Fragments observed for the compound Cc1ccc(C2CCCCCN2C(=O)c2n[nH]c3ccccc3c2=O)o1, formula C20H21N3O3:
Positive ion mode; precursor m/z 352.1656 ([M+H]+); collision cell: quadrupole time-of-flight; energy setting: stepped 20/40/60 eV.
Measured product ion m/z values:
145.040 100 C8H5N2O+
352.166 87 C20H22N3O3+
163.113 60 C11H15O+
173.035 60 C9H5N2O2+
190.062 42 C9H8N3O2+
95.050 37 C6H7O+
90.034 30 C6H4N+
117.045 23 C7H5N2+
Collision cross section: 177.8
